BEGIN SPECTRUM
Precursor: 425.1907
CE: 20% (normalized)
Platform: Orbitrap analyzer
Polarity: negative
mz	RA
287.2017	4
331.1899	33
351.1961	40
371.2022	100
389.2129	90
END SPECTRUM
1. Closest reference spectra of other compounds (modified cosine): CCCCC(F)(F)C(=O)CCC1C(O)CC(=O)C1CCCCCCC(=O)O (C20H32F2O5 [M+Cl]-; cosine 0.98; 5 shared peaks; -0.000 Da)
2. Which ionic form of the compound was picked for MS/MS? [M+Cl]-
3. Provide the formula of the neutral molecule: C20H32F2O5
4. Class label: Fatty Acyls / Eicosanoids
5. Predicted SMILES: CCCCC(F)(F)C1(O)CCC2C(CC(=O)C2CCCCCCC(=O)O)O1
6. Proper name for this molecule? Lubiprostone
